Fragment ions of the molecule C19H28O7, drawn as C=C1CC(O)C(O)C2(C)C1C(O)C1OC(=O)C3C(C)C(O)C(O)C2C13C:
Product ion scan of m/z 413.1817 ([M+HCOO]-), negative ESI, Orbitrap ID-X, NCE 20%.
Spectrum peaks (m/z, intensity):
{"mz": [44.998, 349.163, 365.158, 367.173, 413.179], "relInt": [145, 20, 39, 1000, 48], "label": ["CHO2-", "C19H25O6-", "", "C19H27O7-", ""]}
